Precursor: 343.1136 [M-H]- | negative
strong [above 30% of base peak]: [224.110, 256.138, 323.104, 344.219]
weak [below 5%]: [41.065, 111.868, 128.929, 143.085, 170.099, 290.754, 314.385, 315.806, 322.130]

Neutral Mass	344.1206
Candidate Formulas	C15H21FN2O4S (+0.8 ppm), C18H17F5O (+2.7 ppm), C10H16N8O6 (+4.6 ppm), C12H21N6O2PS (+7.1 ppm), C14H24Cl2F2N2O (-7.3 ppm); 78 CHNOPSFCl formulas within 10 ppm
Formula	C15H21FN2O4S
Fragments	323.104 C15H19N2O4S-, 224.110 C12H15FNO2-, 170.099 C9H13FNO-
Smiles	CCCC(O)CNC(=O)c1ccc(F)c(S(=O)(=O)NC2CC2)c1
Name	3-(cyclopropylsulfamoyl)-4-fluoro-N-(2-hydroxypentyl)benzamide
Instrument	Bruker timsTOF Pro 2
Collision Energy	stepped 20/40/60 eV
Ccs	185.9
